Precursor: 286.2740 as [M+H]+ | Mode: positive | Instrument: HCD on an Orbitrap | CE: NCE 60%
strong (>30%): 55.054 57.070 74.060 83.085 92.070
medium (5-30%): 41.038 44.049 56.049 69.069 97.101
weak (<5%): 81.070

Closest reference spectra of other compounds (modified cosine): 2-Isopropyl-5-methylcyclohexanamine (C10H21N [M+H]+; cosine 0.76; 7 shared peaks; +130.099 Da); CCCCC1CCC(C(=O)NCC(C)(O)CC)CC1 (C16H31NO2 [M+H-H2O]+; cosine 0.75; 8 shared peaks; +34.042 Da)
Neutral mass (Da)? 285.2668
Formula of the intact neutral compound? C17H35NO2
Q: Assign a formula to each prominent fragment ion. 92.070 C3H10NO2+; 83.085 C6H11+; 55.054 C4H7+
What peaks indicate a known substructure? 57.070 = butyl cation
Double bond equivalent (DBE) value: 1
Tentative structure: CC1CCC(C(C)C)C(OCC(O)CNC(C)(C)C)C1
